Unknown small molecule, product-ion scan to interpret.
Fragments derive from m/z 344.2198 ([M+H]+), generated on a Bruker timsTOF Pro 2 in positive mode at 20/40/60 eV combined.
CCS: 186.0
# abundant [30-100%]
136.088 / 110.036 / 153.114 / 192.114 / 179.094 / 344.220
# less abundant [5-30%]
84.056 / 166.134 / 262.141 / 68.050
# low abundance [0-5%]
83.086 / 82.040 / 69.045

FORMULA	C17H25N7O
SMILES	Cc1nc2n(n1)CCCC2NC(=O)Nc1ccnn1C1CCCCC1
